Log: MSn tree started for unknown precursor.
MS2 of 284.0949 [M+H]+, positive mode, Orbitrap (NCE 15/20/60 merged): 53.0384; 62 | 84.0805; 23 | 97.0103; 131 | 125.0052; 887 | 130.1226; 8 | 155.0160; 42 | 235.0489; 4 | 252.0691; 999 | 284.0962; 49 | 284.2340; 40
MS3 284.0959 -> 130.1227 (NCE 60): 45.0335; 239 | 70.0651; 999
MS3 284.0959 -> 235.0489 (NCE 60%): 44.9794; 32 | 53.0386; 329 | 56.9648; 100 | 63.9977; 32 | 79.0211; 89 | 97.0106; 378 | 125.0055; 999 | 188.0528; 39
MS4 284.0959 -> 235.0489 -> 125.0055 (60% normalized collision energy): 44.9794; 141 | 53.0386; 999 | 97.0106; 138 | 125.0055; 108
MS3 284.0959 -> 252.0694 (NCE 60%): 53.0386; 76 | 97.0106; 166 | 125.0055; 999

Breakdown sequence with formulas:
C13H18NO4S+ -(CH4O)-> C12H14NO3S+
1. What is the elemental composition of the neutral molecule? C13H17NO4S
2. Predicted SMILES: C1CCC(C(=O)O)CN1C(=O)c1sccc1COC
